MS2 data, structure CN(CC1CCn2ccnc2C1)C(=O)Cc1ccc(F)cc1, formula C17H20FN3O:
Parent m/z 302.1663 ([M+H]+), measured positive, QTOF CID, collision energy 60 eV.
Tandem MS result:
ABUNDANT (over 30%): m/z 109.0449 [C7H6F+]; 135.0919 [C8H11N2+]; 121.0761 [C7H9N2+]; 119.0605 [C7H7N2+]
LESS ABUNDANT (5 to 30%): m/z 120.0682 [C7H8N2+]; 81.0444 [C4H5N2+]; 107.0604 [C6H7N2+]; 133.0764 [C8H9N2+]
CCS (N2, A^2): 164.2
